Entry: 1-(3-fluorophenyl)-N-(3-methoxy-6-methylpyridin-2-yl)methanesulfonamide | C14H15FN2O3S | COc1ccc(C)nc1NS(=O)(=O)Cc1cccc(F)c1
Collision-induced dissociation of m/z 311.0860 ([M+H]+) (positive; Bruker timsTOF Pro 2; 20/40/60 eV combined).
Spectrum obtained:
strong (>30%): 109.0451 [C7H6F+] 137.0715 [C7H9N2O+] 138.0791 [C7H10N2O+] 247.1247
medium (5-30%): 83.0292 93.0573 [C6H7N+] 185.0387 311.0863 [C14H16FN2O3S+]
